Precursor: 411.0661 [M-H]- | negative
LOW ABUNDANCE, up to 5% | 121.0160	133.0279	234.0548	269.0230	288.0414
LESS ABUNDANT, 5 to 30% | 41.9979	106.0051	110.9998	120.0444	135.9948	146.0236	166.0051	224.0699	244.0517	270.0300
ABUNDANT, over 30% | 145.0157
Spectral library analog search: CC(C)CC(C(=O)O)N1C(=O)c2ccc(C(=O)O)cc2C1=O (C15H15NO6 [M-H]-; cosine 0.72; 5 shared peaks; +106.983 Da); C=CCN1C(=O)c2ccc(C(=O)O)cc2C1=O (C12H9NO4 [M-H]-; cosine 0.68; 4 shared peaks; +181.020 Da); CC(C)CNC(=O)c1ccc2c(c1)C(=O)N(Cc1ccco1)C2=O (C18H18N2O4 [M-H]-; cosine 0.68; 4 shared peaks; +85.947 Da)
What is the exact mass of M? 412.0745
Formula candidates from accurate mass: C16H19ClF2O8 (-0.7 ppm), C14H19Cl2F5N2O2 (-2.4 ppm), C13H14ClFN10OS (-2.8 ppm), C22H18Cl2N2O2 (-2.8 ppm), C13H13FN8O5S (+4.9 ppm); 130 CHNOPSFCl formulas within 5 ppm
Empirical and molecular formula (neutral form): C22H18Cl2N2O2
For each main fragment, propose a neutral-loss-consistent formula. 166.0051 C8H5ClNO-, 146.0236 C8H4NO2-, 145.0157 C8H3NO2-, 120.0444 C7H6NO-, 41.9979 CNO-
SMILES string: O=C(NCc1ccc(Cl)cc1)c1ccccc1C(=O)NCc1ccc(Cl)cc1
Instrument: Orbitrap ID-X
Which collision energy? NCE 60%
